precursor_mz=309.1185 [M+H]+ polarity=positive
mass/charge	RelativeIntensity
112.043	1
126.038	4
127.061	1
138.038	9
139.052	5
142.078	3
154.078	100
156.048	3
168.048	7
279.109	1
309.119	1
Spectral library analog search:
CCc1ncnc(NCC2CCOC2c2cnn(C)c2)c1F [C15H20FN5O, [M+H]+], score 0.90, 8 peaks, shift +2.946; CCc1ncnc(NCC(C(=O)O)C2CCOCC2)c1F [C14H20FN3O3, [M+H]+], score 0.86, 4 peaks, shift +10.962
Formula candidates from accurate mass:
C6H19ClF2N8S (+0.7 ppm), C14H17FN4OS (+1.7 ppm), C11H18F2N4O2S (-2.0 ppm); 42 CHNOPSFCl formulas within 10 ppm
Anyone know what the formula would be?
C14H17FN4OS
List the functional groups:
thiazole; pyrimidine; aryl fluoride
What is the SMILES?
CCc1ncnc(NCCc2nc3c(s2)COCC3)c1F
Which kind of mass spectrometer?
Bruker timsTOF Pro 2
CE:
40 eV
CCS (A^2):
174.8
